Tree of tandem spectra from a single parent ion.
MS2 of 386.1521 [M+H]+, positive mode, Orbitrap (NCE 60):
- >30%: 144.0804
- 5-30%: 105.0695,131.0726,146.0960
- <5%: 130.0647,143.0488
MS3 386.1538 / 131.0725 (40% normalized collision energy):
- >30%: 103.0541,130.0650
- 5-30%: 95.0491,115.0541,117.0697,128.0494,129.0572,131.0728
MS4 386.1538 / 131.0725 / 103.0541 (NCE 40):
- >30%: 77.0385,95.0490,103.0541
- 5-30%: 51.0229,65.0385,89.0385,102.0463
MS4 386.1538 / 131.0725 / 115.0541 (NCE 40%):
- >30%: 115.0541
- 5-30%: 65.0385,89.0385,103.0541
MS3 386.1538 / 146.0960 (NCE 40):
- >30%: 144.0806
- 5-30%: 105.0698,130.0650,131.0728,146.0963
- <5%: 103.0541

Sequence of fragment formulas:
C20H24N3O3S+, minus C11H15N2O3S gives C9H9N+, minus CH2N gives C8H7+
C20H24N3O3S+, minus C11H15N2O3S gives C9H9N+, minus H2N gives C9H7+
C20H24N3O3S+, minus C10H12N2O3S gives C10H12N+
1. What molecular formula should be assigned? C20H23N3O3S
2. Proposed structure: CN1Cc2ccccc2C(NC(=O)c2cc3c(c(S(N)(=O)=O)c2)CCC3)C1
